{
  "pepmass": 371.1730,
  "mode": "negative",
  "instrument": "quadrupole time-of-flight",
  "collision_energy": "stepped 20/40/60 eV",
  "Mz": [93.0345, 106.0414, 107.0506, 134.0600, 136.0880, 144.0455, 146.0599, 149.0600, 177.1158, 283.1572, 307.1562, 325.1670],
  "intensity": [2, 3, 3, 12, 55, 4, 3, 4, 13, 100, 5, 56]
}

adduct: [M+HCOO]-
formula: C18H22N4O2
smiles: CC(C)c1nccc(NCCN2Cc3ccccc3OCC2=O)n1
